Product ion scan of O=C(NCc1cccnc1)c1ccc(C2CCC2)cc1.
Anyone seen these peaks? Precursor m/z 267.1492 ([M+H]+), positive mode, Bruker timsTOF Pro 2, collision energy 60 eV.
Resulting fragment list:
131.0498 52% [C9H7O+]
107.0608 3% [C6H7N2+]
103.0549 100% [C8H7+]
102.0471 6% [C8H6+]
93.0581 7% [C6H7N+]
92.0500 6% [C6H6N+]
80.0502 2% [C5H6N+]
77.0394 44% [C6H5+]
